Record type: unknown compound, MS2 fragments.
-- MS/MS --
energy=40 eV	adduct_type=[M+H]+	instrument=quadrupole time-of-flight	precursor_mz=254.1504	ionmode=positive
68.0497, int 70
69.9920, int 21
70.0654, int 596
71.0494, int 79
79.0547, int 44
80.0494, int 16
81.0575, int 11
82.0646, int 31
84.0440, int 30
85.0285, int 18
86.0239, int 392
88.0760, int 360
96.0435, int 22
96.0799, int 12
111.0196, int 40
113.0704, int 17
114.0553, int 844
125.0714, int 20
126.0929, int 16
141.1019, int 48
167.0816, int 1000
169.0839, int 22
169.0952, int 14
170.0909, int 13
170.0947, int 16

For [M+H]+ the neutral molecule weighs 254.1504 - 1.0073 = 253.1431.
Tolerance 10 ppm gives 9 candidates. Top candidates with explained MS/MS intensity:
C12H19N3O3 +1.9 ppm, 99%
C9H20FN3O4 -2.6 ppm, 28%
C10H24NO4P -4.6 ppm, 29%
C7H20ClN7O +5.3 ppm, 56%
C10H16FN7 -7.9 ppm, 34%
The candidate C12H19N3O3 wins on explained fragment intensity; error +1.9 ppm, RDBE 5.
Candidate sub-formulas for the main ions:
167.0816 C8H11N2O2+, loss of C4H9NO
114.0553 C5H8NO2+, loss of C7H12N2O
88.0760 C4H10NO+, loss of C8H10N2O2
86.0239 C3H4NO2+, loss of C9H16N2O
71.0494 C4H7O+, loss of C8H13N3O2
70.0654 C4H8N+, loss of C8H12N2O3; pyrrolinium (proline/pyrrolidine immonium)
68.0497 C4H6N+, loss of C8H14N2O3
Thus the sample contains (3S)-N-(5-tert-butyl-1,2-oxazol-3-yl)-3-hydroxypyrrolidine-1-carboxamide (C12H19N3O3), drawn as CC(C)(C)c1cc(NC(=O)N2CCC(O)C2)no1.
